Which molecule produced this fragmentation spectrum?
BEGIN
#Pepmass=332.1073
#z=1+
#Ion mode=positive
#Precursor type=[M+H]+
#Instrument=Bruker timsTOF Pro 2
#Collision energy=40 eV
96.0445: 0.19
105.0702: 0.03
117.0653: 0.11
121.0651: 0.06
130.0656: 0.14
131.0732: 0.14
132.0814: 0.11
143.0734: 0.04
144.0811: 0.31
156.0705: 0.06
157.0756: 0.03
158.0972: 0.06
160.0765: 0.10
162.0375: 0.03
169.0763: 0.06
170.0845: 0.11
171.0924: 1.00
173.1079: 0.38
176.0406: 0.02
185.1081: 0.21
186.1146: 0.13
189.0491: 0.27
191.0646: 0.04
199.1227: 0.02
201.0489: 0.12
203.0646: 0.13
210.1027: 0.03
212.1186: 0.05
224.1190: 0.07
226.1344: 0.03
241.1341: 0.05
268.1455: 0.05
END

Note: [M+H]+ assumed; M = 332.1073 - 1.0073 = 331.1000 Da.
Of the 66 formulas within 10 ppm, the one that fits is C16H17N3O3S (+2.9 ppm, RDBE 10).
The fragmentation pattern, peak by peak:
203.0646 C11H11N2S+, loss of C5H7NO3
201.0489 C11H9N2S+, loss of C5H9NO3
189.0491 C10H9N2S+, loss of C6H9NO3
173.1079 C11H13N2+, loss of C5H5NO3S
171.0924 C11H11N2+, loss of C5H7NO3S
169.0763 C11H9N2+, loss of C5H9NO3S
96.0445 C5H6NO+, loss of C11H12N2O2S
Here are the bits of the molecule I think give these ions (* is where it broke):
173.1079 *c1nccn1-c1cccc(C)c1C
171.0924 *c1nccn1-c1cccc(C)c1C
169.0763 *c1nccn1-c1cccc(C)c1C
96.0445 *Cc1cc(C)on1
Identified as Cc1cc(CS(=O)(=O)c2nccn2-c2cccc(C)c2C)no1 (molecular formula C16H17N3O3S).
